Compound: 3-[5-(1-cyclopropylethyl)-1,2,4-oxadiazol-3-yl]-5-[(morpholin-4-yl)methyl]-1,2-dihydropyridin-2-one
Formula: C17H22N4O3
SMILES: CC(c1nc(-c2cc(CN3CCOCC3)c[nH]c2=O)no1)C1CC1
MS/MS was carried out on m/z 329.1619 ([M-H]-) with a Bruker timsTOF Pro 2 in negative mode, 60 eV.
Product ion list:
strong [30-100%]: 147.044 / 146.036 | medium [5-30%]: 91.031 / 118.041 / 137.073 / 103.030 | weak [0-5%]: 233.103 / 119.024
Collision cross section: 186.0
